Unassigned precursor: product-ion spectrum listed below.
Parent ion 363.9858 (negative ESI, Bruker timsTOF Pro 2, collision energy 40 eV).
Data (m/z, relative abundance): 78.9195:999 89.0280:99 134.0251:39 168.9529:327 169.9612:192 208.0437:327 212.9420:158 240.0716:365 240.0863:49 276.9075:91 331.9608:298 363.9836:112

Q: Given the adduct [M-H]-, what is the neutral mass? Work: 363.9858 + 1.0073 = 364.9931 Da.
Elemental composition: C12H16BrNO5S, -0.5 ppm, RDBE 5.
Taking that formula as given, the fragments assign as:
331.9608 C11H11BrNO4S-, loss of methanol (CH4O)
240.0716 C11H14NO3S-, loss of CHBrO2
208.0437 C10H10NO2S-, loss of C2H5BrO3
169.9612 C6H5BrN-, loss of C6H10O5S
78.9195 Br-, loss of C12H15NO5S; bromide
Everything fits 3-bromo-5-(2-methoxybutanesulfonamido)benzoic acid, C12H16BrNO5S, SMILES CCC(CS(=O)(=O)Nc1cc(Br)cc(C(=O)O)c1)OC.
